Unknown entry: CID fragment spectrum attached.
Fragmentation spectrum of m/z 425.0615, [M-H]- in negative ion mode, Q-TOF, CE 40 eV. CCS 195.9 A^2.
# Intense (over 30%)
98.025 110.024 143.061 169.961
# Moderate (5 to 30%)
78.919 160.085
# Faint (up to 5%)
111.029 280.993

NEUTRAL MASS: 426.0691
PRECURSOR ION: C20H18BrN4O2-
FRAGMENTS: 169.961 C6H5BrN-, 143.061 C9H7N2-, 110.024 C5H4NO2-, 98.025 C4H4NO2-, 78.919 Br-
DIAGNOSTIC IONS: 78.919 = bromide
FORMULA: C20H19BrN4O2
RDBE: 13
GROUPS: amide, lactam, benzene ring, imidazole, aryl bromide
SMILES: CC(NC(=O)C1CC(=O)N(c2ccccc2Br)C1)c1nc2ccccc2[nH]1
